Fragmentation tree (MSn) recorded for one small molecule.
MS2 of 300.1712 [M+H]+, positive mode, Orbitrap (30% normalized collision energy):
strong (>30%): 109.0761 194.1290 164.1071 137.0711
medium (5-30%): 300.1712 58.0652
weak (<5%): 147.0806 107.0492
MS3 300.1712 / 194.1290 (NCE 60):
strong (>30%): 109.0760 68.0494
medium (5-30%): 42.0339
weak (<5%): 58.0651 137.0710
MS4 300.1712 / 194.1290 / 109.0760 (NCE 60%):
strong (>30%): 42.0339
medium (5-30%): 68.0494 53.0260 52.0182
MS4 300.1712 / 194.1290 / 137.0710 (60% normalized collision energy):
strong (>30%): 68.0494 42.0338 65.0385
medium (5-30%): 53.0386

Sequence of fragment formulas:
C17H22N3O2+, minus C7H6O gives C10H16N3O+, minus C4H7NO gives C6H9N2+
C17H22N3O2+, minus C7H6O gives C10H16N3O+, minus C3H7N gives C7H9N2O+
{"formula": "C17H21N3O2", "smiles": "Cc1n[nH]c(C)c1CC(=O)N1Cc2ccccc2OC(C)C1"}
